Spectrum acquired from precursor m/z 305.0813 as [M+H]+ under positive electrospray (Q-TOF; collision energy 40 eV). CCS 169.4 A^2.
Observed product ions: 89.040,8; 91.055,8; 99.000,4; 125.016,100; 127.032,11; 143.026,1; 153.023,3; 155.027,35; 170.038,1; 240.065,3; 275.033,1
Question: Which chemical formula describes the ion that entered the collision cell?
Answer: C14H14ClN4O2+
Question: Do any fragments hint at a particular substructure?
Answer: 125.016 = chlorobenzyl, 91.055 = benzyl/tropylium
Question: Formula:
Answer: C14H13ClN4O2
Question: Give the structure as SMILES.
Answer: COc1ccc(Cl)cc1CNc1ncnc2onc(C)c12
Question: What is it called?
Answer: N-[(5-chloro-2-methoxyphenyl)methyl]-3-methyl-[1,2]oxazolo[5,4-d]pyrimidin-4-amine
